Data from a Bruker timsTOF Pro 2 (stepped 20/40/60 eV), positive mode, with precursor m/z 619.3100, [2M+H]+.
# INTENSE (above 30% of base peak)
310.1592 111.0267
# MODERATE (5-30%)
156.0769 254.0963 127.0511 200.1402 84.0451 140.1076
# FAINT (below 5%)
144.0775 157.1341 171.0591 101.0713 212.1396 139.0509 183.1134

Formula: C15H23N3O2S
Smiles: Cc1ccc(CNC(=O)NC2CC(=O)N(C(C)(C)C)C2)s1
